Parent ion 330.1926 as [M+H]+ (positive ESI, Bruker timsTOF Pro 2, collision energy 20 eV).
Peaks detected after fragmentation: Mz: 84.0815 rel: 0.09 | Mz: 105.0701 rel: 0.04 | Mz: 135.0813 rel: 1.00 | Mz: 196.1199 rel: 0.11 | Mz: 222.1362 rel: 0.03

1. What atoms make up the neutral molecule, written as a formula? C17H23N5O2
2. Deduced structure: COc1ccccc1C(C)NC(=O)c1cn(C2CCNCC2)nn1
